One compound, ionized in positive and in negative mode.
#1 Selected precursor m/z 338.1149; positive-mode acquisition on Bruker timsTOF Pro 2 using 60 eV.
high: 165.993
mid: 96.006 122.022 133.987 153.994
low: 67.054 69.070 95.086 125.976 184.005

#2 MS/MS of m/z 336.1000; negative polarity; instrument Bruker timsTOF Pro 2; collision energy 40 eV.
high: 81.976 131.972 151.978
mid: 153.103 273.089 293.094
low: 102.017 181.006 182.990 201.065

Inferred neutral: 337.1076 from 338.1149 as [M+H]+, 337.1073 from 336.1000 as [M-H]-
1. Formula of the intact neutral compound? C13H18F3N3O2S
2. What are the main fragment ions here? from the [M-H]- precursor, 293.094 C12H16F3N2OS-, 153.103 C8H13N2O-, 151.978 C4HF3NS-, 131.972 C4F2NS-, 81.976 C3NS-
3. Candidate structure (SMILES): CC1(C)CC(NC(=O)NCc2nc(C(F)(F)F)cs2)CCO1
